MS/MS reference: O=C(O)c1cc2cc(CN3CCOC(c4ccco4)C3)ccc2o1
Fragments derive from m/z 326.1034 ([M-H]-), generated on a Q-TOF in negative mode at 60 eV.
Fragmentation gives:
[79.0192=7.1[C5H3O-] 101.0395=46.3[C8H5-] 129.0340=22.8[C9H5O-] 130.0418=100.0[C9H6O-] 144.0603=2.4]
CCS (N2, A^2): 264.0
